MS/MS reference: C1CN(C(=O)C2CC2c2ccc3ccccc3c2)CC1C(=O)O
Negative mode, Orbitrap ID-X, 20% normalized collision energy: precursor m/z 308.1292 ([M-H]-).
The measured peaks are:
41.9981,0.02 [CNO-]
210.0920,0.04 [C14H12NO-]
264.1389,0.38 [C18H18NO-]
308.1290,1.00 [C19H18NO3-]
